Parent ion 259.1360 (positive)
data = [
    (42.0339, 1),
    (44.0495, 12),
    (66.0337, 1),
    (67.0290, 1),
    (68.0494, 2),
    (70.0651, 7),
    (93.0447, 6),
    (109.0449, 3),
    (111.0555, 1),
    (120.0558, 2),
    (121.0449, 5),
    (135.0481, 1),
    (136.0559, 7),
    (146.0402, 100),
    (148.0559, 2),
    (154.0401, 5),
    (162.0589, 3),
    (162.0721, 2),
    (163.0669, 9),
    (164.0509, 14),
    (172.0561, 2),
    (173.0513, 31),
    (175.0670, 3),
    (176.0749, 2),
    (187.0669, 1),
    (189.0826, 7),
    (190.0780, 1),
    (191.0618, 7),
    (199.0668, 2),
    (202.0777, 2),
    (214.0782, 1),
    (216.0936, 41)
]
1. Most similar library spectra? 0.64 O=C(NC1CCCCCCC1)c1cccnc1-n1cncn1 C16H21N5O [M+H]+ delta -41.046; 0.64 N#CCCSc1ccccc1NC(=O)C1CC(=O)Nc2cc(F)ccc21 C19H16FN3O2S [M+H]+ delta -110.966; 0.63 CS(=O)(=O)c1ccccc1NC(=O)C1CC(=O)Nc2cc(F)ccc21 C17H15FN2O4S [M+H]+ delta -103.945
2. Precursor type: [M+H]+
3. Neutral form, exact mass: 258.1281
4. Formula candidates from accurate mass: C13H22O3S (-0.9 ppm), C11H16F2N4O (-1.9 ppm), C14H15FN4 (+2.5 ppm), C10H20F2O5 (+3.3 ppm); 5 CHNOPSFCl formulas within 5 ppm
5. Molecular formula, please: C14H15FN4
6. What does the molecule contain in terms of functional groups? secondary amine, benzene ring, piperazine, aryl fluoride
7. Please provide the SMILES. Fc1ccc(-c2cncc(N3CCNCC3)n2)cc1
8. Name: 2-(4-fluorophenyl)-6-(piperazin-1-yl)pyrazine
9. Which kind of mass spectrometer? Orbitrap ID-X
10. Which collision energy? NCE 60%
